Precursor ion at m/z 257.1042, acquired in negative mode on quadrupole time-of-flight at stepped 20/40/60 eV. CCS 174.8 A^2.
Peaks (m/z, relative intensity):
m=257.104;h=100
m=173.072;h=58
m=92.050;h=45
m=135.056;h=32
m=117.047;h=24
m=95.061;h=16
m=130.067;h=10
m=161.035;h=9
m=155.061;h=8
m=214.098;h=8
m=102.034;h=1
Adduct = [M-H]-
Fragments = 135.056 C7H7N2O-, 117.047 C7H5N2-, 92.050 C6H6N-
Formula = C13H14N4O2
Smiles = Cc1[nH]nc(C(=O)Nc2ccc(C(N)=O)cc2)c1C
